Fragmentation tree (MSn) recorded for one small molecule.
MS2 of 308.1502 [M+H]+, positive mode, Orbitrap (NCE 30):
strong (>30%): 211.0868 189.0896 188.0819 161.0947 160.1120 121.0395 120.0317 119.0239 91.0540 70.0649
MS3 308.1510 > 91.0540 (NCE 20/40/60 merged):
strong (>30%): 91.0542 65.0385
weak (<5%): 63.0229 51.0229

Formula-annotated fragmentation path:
C17H18N5O+ -(C10H11N5O)-> C7H7+
Q: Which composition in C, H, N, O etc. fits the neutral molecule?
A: C17H17N5O
Q: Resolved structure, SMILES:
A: O=C(c1ccc2nnnn2c1)N1CCCC1Cc1ccccc1
